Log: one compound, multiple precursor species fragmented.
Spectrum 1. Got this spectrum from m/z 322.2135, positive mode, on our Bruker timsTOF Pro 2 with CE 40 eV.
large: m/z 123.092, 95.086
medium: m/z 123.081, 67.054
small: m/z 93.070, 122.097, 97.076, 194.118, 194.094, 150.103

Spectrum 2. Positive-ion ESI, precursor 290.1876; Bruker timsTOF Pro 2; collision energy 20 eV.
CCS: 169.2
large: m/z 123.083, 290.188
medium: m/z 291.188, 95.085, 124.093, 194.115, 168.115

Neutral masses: 321.2062 from 322.2135 as [M+H]+; 321.2065 from 290.1876 as [M+H-CH3OH]+.
- Formula: C17H27N3O3
- Key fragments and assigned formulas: from the [M+H-CH3OH]+ precursor, 168.115 C8H14N3O+, 123.083 C8H11O+, 95.085 C7H11+
- Molecular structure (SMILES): COC(=O)C1CCCCCC1NC(=O)C(C)n1nc(C)cc1C
